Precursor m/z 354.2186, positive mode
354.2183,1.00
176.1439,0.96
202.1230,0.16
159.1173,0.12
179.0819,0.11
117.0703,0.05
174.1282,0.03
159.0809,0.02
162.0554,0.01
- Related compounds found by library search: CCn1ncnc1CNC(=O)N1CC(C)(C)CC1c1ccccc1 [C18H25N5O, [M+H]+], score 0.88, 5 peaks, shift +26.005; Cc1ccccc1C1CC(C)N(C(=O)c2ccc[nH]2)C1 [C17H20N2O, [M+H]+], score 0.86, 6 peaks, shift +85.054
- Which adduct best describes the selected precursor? [M+H]+
- State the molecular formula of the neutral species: C21H27N3O2
- Top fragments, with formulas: 202.1230 C13H16NO+; 176.1439 C12H18N+; 159.1173 C12H15+
- Which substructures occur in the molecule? amide; benzene ring; pyrrolidine
- Predicted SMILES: CCc1c(C(=O)N2C(C)CC(c3ccccc3)C2C)[nH]c(C)c1C(N)=O
- Instrument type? Bruker timsTOF Pro 2
- Energy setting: 20 eV
- CCS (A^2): 191.3
